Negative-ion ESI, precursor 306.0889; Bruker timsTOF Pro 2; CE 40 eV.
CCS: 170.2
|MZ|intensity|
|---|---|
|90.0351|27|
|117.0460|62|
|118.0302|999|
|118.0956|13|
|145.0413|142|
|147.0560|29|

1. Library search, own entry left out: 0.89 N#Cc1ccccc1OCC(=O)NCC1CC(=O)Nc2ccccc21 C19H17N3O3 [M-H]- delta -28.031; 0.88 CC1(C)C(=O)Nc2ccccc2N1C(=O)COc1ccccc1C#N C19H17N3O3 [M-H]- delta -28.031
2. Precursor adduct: [M-H]-
3. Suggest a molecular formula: C17H13N3O3
4. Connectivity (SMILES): N#Cc1ccccc1OCC(=O)N1CC(=O)Nc2ccccc21
5. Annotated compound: 2-[2-oxo-2-(3-oxo-1,2,3,4-tetrahydroquinoxalin-1-yl)ethoxy]benzonitrile
